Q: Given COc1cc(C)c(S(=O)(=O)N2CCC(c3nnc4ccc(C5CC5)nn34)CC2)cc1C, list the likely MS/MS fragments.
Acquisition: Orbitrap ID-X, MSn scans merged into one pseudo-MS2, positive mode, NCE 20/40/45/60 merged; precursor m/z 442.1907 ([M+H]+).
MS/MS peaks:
442.191[1.00], 306.102[0.25], 161.082[0.41], 151.075[0.14], 135.080[0.58], 105.070[0.14], 91.054[0.39], 82.065[0.16]
